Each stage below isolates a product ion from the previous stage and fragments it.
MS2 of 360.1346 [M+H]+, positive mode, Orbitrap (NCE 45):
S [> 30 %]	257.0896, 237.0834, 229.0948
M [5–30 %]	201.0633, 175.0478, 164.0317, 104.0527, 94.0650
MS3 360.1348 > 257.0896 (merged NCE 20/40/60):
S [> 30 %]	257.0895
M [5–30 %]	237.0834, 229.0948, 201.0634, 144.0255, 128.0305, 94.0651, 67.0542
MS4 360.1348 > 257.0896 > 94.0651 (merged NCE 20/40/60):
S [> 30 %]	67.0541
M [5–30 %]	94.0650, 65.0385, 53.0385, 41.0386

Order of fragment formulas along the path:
C16H21F3N3OS+ -(C4H9NS)-> C12H12F3N2O+ -(C6H4F3NO)-> C6H8N+
formula	C16H20F3N3OS
smiles	O=C(C1CCCN(c2ncccc2C(F)(F)F)C1)N1CCSCC1
